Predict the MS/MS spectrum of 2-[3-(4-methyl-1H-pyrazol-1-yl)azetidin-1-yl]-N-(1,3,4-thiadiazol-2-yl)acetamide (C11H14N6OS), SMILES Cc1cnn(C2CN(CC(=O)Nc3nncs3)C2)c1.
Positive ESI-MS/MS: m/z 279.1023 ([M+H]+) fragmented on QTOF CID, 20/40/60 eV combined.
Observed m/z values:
[
68.0499  0.05 <C4H6N+>
83.0611  0.04 <C4H7N2+>
84.9858  0.08 <C2HN2S+>
94.0655  0.04 <C6H8N+>
95.0610  0.07 <C5H7N2+>
96.0448  0.09 <C5H6NO+>
102.0125  0.30 <C2H4N3S+>
114.0126  0.99 <C3H4N3S+>
121.0766  0.78 <C7H9N2+>
123.0923  0.04 <C7H11N2+>
127.9919  0.07 <C3H2N3OS+>
138.1034  0.05 <C7H12N3+>
140.0284  0.11
150.1033  0.59 <C8H12N3+>
157.0546  0.03 <C5H9N4S+>
169.0550  0.38 <C6H9N4S+>
178.0981  0.27 <C9H12N3O+>
197.0500  0.39 <C7H9N4OS+>
251.1085  0.25 <C10H15N6S+>
279.1027  1.00 <C11H15N6OS+>
]
Ion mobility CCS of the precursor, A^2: 165.3
